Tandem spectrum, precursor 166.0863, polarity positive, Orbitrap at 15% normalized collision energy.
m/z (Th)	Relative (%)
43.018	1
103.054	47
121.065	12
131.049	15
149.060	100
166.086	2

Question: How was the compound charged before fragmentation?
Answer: [M+H]+
Question: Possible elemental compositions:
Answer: C9H11NO2 (+0.3 ppm)
Question: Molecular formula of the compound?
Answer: C9H11NO2
Question: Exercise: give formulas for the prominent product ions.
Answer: 149.060 C9H9O2+; 131.049 C9H7O+; 121.065 C8H9O+; 103.054 C8H7+
Question: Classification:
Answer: Organic acids and derivatives / Carboxylic acids and derivatives
Question: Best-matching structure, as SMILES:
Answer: c1ccccc1C(C)(N)C(=O)O
